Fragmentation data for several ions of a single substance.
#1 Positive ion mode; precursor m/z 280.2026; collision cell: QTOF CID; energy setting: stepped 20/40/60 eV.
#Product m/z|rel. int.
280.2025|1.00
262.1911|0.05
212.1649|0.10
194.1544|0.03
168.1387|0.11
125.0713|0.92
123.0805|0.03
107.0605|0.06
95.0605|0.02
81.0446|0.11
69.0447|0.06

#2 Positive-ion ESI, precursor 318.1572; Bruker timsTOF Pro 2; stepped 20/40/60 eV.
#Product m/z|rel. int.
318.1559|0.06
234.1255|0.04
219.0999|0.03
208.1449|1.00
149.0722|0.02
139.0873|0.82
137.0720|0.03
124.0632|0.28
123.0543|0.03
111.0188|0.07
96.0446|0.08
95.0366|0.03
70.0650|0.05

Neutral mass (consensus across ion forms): 279.1953 from 280.2026 as [M+H]+, 279.1940 from 318.1572 as [M+K]+
- So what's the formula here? C15H25N3O2
- Dominant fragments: from the [M+K]+ precursor, 208.1449 C11H18N3O+, 139.0873 C7H11N2O+, 124.0632 C6H8N2O+, 96.0446 C5H6NO+, 70.0650 C4H8N+
- Connectivity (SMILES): OC(CN1CCCC2(CCOCC2)C1)Cn1cccn1
- Which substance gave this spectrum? 1-{9-oxa-2-azaspiro[5.5]undecan-2-yl}-3-(1H-pyrazol-1-yl)propan-2-ol
